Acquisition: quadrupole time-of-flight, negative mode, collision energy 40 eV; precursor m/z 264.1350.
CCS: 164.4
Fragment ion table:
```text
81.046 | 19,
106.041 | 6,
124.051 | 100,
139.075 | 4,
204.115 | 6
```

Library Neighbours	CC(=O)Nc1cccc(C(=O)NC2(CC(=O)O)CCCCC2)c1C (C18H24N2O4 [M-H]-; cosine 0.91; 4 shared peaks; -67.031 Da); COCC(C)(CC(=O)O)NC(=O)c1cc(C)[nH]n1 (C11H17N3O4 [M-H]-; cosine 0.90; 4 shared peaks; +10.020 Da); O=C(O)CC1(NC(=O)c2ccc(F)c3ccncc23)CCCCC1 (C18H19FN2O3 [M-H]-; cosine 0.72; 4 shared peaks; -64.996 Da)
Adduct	[M-H]-
Formula	C13H19N3O3
Neutral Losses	C2H4O2 (acetic acid) to 204.115
Smiles	[nH]1nc(C(=O)NC2(CC(=O)O)CCCCC2)cc1C
Name	2-[1-(5-methyl-1H-pyrazole-3-amido)cyclohexyl]acetic acid
